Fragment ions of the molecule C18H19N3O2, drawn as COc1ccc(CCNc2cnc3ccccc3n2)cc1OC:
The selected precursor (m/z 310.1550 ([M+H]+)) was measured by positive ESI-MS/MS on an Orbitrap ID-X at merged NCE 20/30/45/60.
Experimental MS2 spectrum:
165.0911|1.000 <C10H13O2+>
310.1551|0.950 <C18H20N3O2+>
150.0676|0.540 <C9H10O2+>
105.0699|0.228 <C8H9+>
134.0727|0.155 <C9H10O+>
135.0442|0.140 <C8H7O2+>
133.0649|0.135 <C9H9O+>
79.0542|0.120 <C6H7+>
103.0542|0.101 <C8H7+>
121.0648|0.076 <C8H9O+>
135.0805|0.058 <C9H11O+>
118.0413|0.054 <C8H6O+>
